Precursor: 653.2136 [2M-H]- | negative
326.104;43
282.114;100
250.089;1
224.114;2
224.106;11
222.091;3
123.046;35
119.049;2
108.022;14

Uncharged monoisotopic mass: 327.1107
Suggest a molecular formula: C18H17NO5
What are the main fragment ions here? 326.104 C18H16NO5-, 282.114 C17H16NO3-, 123.046 C7H7O2-
Can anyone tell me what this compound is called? 1-[2-(2-methoxyphenoxy)acetyl]-2,3-dihydro-1H-indole-3-carboxylic acid
Annotation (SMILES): COc1ccccc1OCC(=O)N1CC(C(=O)O)c2ccccc21
Instrument: Bruker timsTOF Pro 2
CE: 20/40/60 eV combined
CCS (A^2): 241.8
